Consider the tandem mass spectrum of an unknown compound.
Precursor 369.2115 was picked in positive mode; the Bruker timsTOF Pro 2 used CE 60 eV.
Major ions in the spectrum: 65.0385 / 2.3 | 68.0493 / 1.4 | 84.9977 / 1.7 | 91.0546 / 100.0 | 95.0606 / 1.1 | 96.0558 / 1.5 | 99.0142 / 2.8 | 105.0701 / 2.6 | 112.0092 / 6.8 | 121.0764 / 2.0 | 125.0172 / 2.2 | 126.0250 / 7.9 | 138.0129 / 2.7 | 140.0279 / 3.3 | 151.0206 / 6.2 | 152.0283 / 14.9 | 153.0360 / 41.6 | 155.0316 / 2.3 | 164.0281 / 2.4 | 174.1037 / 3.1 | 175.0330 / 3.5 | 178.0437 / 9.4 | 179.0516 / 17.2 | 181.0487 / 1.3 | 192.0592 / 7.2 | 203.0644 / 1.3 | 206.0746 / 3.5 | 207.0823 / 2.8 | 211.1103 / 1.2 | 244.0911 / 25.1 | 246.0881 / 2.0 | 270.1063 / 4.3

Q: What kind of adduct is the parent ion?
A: [M+H]+
Q: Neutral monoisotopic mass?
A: 368.2035
Q: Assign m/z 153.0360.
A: C6H7N3S+
Q: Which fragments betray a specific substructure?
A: 91.0546 = benzyl/tropylium
Q: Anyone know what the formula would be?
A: C21H28N4S
Q: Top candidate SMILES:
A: c1ccc(CSc2cncc(N3CCCC(N4CCCC4)CC3)n2)cc1
